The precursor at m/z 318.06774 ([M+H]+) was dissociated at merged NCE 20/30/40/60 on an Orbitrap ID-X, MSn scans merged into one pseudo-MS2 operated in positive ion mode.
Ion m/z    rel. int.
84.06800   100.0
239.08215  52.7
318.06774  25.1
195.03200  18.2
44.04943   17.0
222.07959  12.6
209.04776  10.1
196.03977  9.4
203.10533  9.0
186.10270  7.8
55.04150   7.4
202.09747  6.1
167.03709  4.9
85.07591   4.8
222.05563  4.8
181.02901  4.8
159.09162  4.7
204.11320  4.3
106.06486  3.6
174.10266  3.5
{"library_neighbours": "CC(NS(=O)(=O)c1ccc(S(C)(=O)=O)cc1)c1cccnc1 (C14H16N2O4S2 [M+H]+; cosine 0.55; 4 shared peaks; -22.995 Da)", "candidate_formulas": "C12H13ClF5NO (-0.4 ppm), C20H12ClNO (-0.9 ppm), C12H16ClN3O3S (+1.2 ppm), C9H17ClFN3O4S (-2.4 ppm); 36 CHNOPSFCl formulas within 5 ppm", "formula": "C12H16ClN3O3S", "smiles": "Cc1c(OCC2=NCCN2)ccc(Cl)c1NS(C)(=O)=O", "name": "Dabuzalgron"}
